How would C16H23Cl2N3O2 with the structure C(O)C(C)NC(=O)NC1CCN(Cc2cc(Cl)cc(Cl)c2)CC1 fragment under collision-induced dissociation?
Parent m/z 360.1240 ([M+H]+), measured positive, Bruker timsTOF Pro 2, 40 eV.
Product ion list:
HIGH: 242.050 [C12H14Cl2N+],158.977 [C7H5Cl2+] | MID: 285.056 [C13H15Cl2N2O+] | LOW: 188.004 [C8H8Cl2N+],240.035 [C12H12Cl2N+]
